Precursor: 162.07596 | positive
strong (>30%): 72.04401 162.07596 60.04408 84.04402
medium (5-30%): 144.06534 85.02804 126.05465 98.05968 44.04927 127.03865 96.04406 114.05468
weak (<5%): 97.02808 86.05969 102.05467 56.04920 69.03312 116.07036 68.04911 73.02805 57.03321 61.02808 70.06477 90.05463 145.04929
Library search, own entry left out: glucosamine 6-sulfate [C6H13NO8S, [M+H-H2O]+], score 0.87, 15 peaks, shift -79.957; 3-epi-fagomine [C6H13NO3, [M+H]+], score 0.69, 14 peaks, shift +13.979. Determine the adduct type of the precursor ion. [M+H-H2O]+. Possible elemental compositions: C6H13NO5 (-0.7 ppm). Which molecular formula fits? C6H13NO5. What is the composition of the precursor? C6H12NO4+. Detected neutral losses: H2O (water) to 144.06534; H4O2 (two waters) to 126.05465. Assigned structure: NC(C=O)C(O)C(O)C(O)CO. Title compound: (2R,3R,4S,5R)-2-amino-3,4,5,6-tetrahydroxyhexanal. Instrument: Orbitrap ID-X. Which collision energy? NCE 15%.
